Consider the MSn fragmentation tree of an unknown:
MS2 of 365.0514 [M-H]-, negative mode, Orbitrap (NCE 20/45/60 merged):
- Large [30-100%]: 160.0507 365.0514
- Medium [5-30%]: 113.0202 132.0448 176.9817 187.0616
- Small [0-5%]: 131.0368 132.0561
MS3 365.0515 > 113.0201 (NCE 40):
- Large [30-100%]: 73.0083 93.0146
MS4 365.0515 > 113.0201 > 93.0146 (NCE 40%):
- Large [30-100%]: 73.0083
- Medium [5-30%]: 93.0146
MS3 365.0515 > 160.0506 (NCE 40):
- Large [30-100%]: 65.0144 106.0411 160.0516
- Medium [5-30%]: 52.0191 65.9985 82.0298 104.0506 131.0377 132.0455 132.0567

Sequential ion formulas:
C15H11F2N4O3S- -(C9H8N4O3S)-> C6H3F2- -(FH)-> C6H2F-
C15H11F2N4O3S- -(C7H5F2NO2S)-> C8H6N3O-
formula: C15H12F2N4O3S
smiles: O=c1c2c(nc3cc[nH]n13)CCN(S(=O)(=O)c1cc(F)cc(F)c1)C2
